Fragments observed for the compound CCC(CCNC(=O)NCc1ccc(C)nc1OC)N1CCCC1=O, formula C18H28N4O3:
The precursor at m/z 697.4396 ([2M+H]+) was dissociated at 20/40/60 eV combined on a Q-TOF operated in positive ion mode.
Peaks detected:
peak_mz & RA [%] & label \\
136.0765 & 27 & C8H10NO+ \\
171.1489 & 27 & C9H19N2O+ \\
199.1086 & 22 &  \\
349.2224 & 100 & C18H29N4O3+ \\
CCS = 249.8
